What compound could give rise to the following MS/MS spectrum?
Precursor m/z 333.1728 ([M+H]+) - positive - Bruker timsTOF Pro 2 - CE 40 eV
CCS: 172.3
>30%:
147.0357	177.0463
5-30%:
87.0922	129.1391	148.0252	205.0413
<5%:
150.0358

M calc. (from [M+H]+): 333.1728 - 1.0073 = 332.1655 Da
40 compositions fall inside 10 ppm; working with C17H21FN4O2 (+2.0 ppm; RDBE 9).
My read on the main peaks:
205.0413 C10H6FN2O2+, loss of C7H16N2
177.0463 C9H6FN2O+, loss of C8H16N2O
147.0357 C8H4FN2+, loss of C9H18N2O2
129.1391 C7H17N2+, loss of C10H5FN2O2
87.0922 C4H11N2+, loss of C13H11FN2O2
Which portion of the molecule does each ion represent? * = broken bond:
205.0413 *C(=O)Cn1cnc2ccc(F)cc2c1=O
177.0463 *Cn1cnc2ccc(F)cc2c1=O
129.1391 *N1CCN(C(C)C)CC1
87.0922 *N1CCN(*)CC1
It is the C17H21FN4O2 compound drawn as CC(C)N1CCN(C(=O)Cn2cnc3ccc(F)cc3c2=O)CC1.
